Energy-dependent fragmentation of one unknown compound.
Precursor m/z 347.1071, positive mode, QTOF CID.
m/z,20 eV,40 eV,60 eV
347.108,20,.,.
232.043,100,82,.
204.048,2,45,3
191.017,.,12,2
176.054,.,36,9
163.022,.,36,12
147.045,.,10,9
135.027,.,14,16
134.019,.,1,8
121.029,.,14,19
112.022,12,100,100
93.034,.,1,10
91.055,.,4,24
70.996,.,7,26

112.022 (C5H6NS+) becomes the base peak at high energy, while 232.043 (C12H10NO2S+) holds that role at low energy.
- Which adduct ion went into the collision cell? [M+H]+
- Which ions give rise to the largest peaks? 232.043 C12H10NO2S+, 204.048 C11H10NOS+, 176.054 C10H10NS+, 147.045 C9H7O2+, 121.029 C7H5O2+, 112.022 C5H6NS+, 91.055 C7H7+
- Formula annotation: C17H18N2O4S
- Molecular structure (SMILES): Cc1nc(COc2cccc(C(=O)N3CCCC3C(=O)O)c2)cs1
